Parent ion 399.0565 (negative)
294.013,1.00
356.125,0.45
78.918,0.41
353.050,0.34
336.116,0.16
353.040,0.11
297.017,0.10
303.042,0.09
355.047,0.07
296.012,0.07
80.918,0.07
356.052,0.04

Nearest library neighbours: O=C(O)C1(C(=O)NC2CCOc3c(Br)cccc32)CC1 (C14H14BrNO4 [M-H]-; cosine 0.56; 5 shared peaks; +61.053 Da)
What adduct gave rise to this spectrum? [M+HCOO]-
Which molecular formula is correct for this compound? C15H19BrN2O3
Can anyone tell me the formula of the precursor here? C16H20BrN2O5-
Major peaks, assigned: 353.050 C15H18BrN2O3-, 294.013 C13H13BrNO2-, 78.918 Br-
Any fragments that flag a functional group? 78.918 = bromide
Any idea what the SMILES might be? O=C(N)CC1(O)CCCN(C(=O)c2cccc(Br)c2C)C1
Compound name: 2-[1-(3-bromo-2-methylbenzoyl)-3-hydroxypiperidin-3-yl]acetamide
Instrument: Bruker timsTOF Pro 2
Which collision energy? stepped 20/40/60 eV
CCS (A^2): 180.1
